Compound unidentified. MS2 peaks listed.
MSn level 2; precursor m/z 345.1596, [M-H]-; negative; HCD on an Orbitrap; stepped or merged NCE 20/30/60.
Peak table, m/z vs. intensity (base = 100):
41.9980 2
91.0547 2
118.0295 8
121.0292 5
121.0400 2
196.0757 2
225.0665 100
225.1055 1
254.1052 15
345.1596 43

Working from [M-H]-: M = 345.1596 + 1.0073 = 346.1669 Da.
We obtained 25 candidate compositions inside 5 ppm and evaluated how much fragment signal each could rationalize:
C12H20F2N8O2 -2.5 ppm, 99%
C22H22N2O2 -3.6 ppm, 99%
C13H24FN6O2P -3.9 ppm, 99%
Parsimony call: C22H22N2O2 (-3.6 ppm, RDBE 13) beats C12H20F2N8O2, which covers the fragments equally but needs more heteroatom kinds.
MS2 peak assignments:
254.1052 C15H14N2O2-, loss of C7H7
225.0665 C13H9N2O2-, loss of C9H12
118.0295 C7H4NO-, loss of C15H17NO
Candidate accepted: CCOc1ccc(C(Cc2ccccc2)NC(=O)c2ccncc2)cc1, C22H22N2O2.
